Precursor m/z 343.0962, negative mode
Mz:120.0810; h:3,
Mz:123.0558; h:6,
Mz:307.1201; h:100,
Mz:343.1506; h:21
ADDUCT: [M+Cl]-
NEUTRAL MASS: 308.1273
CANDIDATE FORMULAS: C17H16N4O2 (-1.7 ppm), C12H16F4N4O (+2.5 ppm), C14H22F2O3S (+3.3 ppm); 20 CHNOPSFCl formulas within 5 ppm
FORMULA: C17H16N4O2
FRAGMENTS: 307.1201 C17H15N4O2-
SMILES: NC(=O)Cn1c(CNC(=O)c2ccccc2)nc2ccccc21
INSTRUMENT: Orbitrap ID-X
COLLISION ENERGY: 20% (normalized)
